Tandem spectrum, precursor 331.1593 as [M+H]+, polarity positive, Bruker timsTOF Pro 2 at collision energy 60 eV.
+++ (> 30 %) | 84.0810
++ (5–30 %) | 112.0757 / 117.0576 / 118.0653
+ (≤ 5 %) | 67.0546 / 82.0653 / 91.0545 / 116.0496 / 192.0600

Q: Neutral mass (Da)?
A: 330.1514
Q: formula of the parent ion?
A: C17H23N4OS+
Q: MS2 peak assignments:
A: 112.0757 C6H10NO+; 91.0545 C7H7+; 84.0810 C5H10N+
Q: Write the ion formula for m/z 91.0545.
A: C7H7+
Q: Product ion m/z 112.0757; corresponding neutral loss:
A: C11H13N3S
Q: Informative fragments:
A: 84.0810 = tetrahydropyridinium (piperidine type)
Q: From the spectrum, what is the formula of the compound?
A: C17H22N4OS
Q: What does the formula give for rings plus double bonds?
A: 9
Q: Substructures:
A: lactam; thioether; benzene ring
Q: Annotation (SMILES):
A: C1CCN(CSc2nnc(-c3ccccc3C)n2CC)C(=O)C1
